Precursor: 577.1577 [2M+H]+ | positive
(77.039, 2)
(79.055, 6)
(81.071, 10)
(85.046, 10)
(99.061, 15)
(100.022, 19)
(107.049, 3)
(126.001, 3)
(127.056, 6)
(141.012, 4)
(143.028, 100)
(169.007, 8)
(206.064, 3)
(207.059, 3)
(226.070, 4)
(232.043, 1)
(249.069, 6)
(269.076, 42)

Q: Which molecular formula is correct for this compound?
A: C12H14F2N2O2S
Q: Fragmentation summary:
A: 143.028 C5H7N2OS+; 100.022 C4H6NS+; 99.061 C6H8F+
Q: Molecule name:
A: 4-[2-(2,2-difluorocyclopentyl)acetamido]thiophene-2-carboxamide
Q: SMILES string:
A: NC(=O)c1cc(NC(=O)CC2CCCC2(F)F)cs1
Q: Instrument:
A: Bruker timsTOF Pro 2
Q: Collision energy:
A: 60 eV
Q: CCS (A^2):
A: 225.9
